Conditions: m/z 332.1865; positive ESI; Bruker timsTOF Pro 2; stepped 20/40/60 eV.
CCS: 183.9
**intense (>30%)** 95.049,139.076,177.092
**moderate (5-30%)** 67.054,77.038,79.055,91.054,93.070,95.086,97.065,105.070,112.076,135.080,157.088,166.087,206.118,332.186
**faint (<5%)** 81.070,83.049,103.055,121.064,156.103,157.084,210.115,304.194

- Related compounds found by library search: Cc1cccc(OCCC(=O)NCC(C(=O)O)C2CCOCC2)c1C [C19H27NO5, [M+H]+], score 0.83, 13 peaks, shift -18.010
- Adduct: [M+H-H2O]+
- What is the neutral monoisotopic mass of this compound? 349.1889
- Formulas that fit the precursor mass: C12H27N7O3S (+0.5 ppm), C19H27NO5 (+2.5 ppm), C10H26F3N7OS (+7.5 ppm); 29 CHNOPSFCl formulas within 10 ppm
- Molecular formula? C19H27NO5
- Translate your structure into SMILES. Cc1ccc(C)c(OCCC(=O)NCC(C(=O)O)C2CCOCC2)c1
